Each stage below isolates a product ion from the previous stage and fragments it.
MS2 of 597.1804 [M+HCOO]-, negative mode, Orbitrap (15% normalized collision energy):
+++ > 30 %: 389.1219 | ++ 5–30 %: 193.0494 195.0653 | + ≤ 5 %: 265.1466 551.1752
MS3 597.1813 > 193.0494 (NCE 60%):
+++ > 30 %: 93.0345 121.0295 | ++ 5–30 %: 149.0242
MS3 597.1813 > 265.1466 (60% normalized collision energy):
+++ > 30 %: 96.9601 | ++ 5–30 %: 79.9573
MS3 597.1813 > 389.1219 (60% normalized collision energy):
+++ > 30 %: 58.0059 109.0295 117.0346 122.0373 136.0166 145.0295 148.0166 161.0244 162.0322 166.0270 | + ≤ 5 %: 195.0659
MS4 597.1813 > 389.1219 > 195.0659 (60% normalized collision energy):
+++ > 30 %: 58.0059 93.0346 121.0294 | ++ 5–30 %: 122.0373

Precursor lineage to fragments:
C27H33O15- -(C17H24O11)-> C10H9O4-
C27H33O15- -(C7H12O7)-> C20H21O8- -(C10H10O4)-> C10H11O4-
{"formula": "C26H32O13", "name": "Prinsepiol-4-O-Beta-D-Glucopyranoside", "smiles": "COc1cc(C2OCC3(O)C(c4ccc(OC5OC(CO)C(O)C(O)C5O)c(OC)c4)OCC23O)ccc1O"}
